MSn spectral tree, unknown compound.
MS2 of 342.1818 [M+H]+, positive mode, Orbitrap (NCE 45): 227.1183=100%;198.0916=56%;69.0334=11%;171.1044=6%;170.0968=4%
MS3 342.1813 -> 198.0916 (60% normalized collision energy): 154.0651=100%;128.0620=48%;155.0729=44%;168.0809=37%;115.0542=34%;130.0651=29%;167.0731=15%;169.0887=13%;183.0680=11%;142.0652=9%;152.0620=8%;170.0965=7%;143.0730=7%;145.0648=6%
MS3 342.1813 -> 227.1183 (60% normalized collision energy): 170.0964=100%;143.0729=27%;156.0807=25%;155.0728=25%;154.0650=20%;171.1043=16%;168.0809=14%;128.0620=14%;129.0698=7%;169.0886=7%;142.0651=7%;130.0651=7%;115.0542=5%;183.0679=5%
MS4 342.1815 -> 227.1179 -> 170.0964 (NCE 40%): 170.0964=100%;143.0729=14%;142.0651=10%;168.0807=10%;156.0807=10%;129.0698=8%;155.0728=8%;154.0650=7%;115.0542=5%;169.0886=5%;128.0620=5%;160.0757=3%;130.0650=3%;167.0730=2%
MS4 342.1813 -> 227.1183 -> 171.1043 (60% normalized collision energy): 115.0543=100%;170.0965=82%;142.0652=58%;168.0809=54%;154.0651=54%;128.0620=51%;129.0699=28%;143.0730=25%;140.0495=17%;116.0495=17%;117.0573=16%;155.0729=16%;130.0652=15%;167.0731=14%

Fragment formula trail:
C19H24N3O3+ -(C6H12N2O2)-> C13H12NO+
C19H24N3O3+ -(C5H9NO2)-> C14H15N2O+ -(C2H3NO)-> C12H12N+
C19H24N3O3+ -(C5H9NO2)-> C14H15N2O+ -(C2H2NO)-> C12H13N+
1. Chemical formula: C19H23N3O3
2. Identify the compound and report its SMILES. CCc1nc2ccccc2c(C(=O)NCC(=O)N2CCOCC2)c1C
